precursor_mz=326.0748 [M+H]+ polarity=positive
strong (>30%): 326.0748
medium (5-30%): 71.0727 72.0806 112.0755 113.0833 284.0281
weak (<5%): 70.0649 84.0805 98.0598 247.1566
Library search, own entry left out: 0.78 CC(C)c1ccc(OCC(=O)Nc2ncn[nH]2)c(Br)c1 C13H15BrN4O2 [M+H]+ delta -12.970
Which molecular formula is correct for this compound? C15H20BrNO2
Molecular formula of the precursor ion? C15H21BrNO2+
Compound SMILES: CC(C)c1ccc(OCC(=O)N2CCCC2)c(Br)c1
Instrument: Orbitrap ID-X
Energy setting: NCE 20%
